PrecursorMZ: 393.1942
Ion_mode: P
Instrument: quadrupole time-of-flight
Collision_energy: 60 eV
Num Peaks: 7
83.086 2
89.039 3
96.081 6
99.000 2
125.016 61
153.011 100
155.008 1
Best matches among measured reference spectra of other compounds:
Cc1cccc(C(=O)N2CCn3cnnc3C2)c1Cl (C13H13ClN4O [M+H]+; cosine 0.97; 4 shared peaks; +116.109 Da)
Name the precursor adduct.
[M+H]+
What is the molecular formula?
C21H29ClN2O3
Precursor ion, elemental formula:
C21H30ClN2O3+
Best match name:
3-chloro-N-{[1-(3,3-dimethylcyclobutanecarbonyl)-4-hydroxypiperidin-4-yl]methyl}-2-methylbenzamide
Assigned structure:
Cc1c(Cl)cccc1C(=O)NCC1(O)CCN(C(=O)C2CC(C)(C)C2)CC1
